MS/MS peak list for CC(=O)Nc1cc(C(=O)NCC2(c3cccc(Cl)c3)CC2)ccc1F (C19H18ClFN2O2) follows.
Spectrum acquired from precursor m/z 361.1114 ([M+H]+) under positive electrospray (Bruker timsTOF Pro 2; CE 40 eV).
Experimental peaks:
MZ = [90.0347, 110.0407, 112.0561, 124.0565, 125.0159, 129.0704, 130.0785, 137.0159, 138.0358, 139.0199, 152.0514, 160.0402, 165.0475, 180.0464]
intensity = [2, 29, 5, 2, 4, 7, 13, 3, 26, 3, 14, 3, 4, 100]
ion = ["", "C6H5FN+", "C6H7FN+", "C7H7FN+", "", "C10H9+", "", "", "C7H5FNO+", "", "C8H7FNO+", "C9H6NO2+", "", "C9H7FNO2+"]
Ion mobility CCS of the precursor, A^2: 184.2
